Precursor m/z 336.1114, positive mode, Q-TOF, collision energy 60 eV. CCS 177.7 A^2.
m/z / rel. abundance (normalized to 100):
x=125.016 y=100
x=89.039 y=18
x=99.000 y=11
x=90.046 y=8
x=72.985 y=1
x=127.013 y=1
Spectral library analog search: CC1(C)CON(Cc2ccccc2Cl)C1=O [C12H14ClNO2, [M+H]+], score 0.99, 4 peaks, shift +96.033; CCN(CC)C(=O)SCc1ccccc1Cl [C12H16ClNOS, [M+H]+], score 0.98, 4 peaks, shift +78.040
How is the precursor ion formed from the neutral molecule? [M+H]+
Exact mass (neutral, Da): 335.1037
Possible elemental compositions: C16H18ClN3O3 (+1.4 ppm), C13H22Cl2F3NO (+3.2 ppm), C17H13N5O3 (+6.8 ppm), C19H14FN3O2 (-8.6 ppm), C12H19F5NO2P (-9.6 ppm); 72 CHNOPSFCl formulas within 10 ppm
What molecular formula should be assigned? C16H18ClN3O3
Which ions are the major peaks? 125.016 C7H6Cl+; 90.046 C7H6+; 89.039 C7H5+
Inferred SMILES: CC(C)N(Cc1cccc(Cl)c1)C(=O)Cn1cc(C(=O)O)cn1
Identity: 1-({[(3-chlorophenyl)methyl](propan-2-yl)carbamoyl}methyl)-1H-pyrazole-4-carboxylic acid
